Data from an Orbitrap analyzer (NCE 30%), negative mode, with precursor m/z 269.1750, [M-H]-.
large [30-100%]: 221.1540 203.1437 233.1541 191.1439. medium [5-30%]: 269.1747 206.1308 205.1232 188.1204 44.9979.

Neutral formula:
C15H26O4
Assigned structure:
CC1(C)CCCC2(C)C1C(O)C=C(CO)C2(O)CO
Which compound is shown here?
12-Hydroxy-6-epi-albrassitriol
